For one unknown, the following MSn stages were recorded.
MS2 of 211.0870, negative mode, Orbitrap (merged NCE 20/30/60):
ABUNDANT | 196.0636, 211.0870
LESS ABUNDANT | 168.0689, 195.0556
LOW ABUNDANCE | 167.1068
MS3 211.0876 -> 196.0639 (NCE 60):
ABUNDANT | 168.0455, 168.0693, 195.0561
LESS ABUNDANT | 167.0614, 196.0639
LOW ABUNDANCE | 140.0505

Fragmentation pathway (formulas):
C13H11N2O- -(CH3)-> C12H8N2O-
ADDUCT: [M-H]-
FORMULA: C13H12N2O
CLASS: Alkaloids and derivatives > Harmala alkaloids
SMILES: COc1ccc2c(c1)[nH]c1c(C)nccc12
NAME: Harmine
